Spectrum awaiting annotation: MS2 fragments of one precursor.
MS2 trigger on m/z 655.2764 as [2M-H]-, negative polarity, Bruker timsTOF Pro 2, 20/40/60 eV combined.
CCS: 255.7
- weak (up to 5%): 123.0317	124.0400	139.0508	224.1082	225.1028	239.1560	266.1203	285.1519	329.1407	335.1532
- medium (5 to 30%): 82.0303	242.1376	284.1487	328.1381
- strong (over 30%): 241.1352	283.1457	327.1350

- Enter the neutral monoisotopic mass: 328.1423
- Assignment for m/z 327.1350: C18H19N2O4-
- Which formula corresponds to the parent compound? C18H20N2O4
- What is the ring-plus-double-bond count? 10
- Proposed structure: Cc1cc(CC(=O)N2CCC(C(=O)O)(c3ccccc3)CC2)no1
